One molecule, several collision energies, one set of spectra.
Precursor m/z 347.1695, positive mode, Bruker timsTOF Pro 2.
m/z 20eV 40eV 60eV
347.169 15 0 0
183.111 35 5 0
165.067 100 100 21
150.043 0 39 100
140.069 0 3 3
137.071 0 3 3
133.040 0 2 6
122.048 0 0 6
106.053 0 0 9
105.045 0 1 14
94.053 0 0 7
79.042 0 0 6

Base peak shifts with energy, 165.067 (C8H9N2O2+) first, then 150.043 (C7H6N2O2+) at the top of the ramp.
What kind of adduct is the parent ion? [M+H]+. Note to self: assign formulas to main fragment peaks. 183.111 C7H14F3N2+; 165.067 C8H9N2O2+; 150.043 C7H6N2O2+. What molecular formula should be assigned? C15H21F3N4O2. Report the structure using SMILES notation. COc1ncc(C)cc1NC(=O)N1CCN(C(C)C(F)(F)F)CC1.
